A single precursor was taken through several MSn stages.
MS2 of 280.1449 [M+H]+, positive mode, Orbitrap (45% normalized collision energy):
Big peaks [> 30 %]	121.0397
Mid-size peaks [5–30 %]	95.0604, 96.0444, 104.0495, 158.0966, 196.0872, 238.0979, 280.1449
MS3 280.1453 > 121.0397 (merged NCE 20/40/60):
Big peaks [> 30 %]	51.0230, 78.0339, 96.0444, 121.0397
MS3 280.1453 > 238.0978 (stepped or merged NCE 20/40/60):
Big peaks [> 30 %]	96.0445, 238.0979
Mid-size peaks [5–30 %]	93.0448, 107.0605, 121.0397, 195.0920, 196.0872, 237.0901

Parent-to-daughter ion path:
C17H18N3O+ -(C11H13N)-> C6H5N2O+
C17H18N3O+ -(C3H6)-> C14H12N3O+
Top-ranked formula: C17H17N3O. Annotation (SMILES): [nH]1c(-c2ccccc2)c(CCC)c(=O)n1-c1ccccn1.
